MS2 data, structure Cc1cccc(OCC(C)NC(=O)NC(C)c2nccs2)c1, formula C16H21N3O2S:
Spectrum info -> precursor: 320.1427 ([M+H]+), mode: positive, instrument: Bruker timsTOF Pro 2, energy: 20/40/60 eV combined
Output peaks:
- DOMINANT (> 30 %): 112.0221 [C5H6NS+], 129.0490 [C5H9N2S+]
- INTERMEDIATE (5–30 %): 86.0064 [C3H4NS+], 155.0278 [C6H7N2OS+], 166.1232 [C10H16NO+]
